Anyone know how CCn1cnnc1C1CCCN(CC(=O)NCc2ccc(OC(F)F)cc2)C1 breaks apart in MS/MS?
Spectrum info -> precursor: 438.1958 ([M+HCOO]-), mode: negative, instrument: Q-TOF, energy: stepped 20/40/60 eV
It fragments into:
	122.072/6
	150.103/2
	163.099/3
	229.079/31
	241.080/4
	364.158/7
	392.189/100
	438.197/3
CCS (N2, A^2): 198.2
